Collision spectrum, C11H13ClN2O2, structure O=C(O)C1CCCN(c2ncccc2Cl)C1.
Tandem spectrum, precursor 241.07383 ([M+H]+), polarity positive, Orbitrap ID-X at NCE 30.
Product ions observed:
ABUNDANT (over 30%): m/z 223.06310 195.06809 241.07366
LESS ABUNDANT (5 to 30%): m/z 141.02110 130.00510 167.03675 155.03675 205.05264 94.06481 187.08630
LOW ABUNDANCE (up to 5%): m/z 102.96990
